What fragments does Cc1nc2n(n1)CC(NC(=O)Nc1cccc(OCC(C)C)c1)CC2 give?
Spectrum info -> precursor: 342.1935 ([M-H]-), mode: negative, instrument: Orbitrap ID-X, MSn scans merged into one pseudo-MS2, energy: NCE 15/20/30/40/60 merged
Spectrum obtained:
S (>30%) at m/z 107.038 164.108.
M (5-30%) at m/z 41.998 80.027 108.046 177.078 342.193.
